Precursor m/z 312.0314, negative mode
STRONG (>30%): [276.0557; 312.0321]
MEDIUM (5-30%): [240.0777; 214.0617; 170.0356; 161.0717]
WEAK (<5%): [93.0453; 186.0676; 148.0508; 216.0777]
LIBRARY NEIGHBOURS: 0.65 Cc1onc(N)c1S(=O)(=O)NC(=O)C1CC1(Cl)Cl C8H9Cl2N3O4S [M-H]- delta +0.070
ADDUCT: [M-H]-
FORMULA: C13H13Cl2N3O2
FRAGMENTS: 276.0557 C13H11ClN3O2-, 240.0777 C13H10N3O2-, 214.0617 C11H8N3O2-
GROUPS: amide; pyridine
SMILES: C(CNC(=O)c1ccnc(NC(=O)C2CC2)c1)=C(Cl)Cl
INSTRUMENT: Bruker timsTOF Pro 2
COLLISION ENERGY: stepped 20/40/60 eV
CCS: 175.4
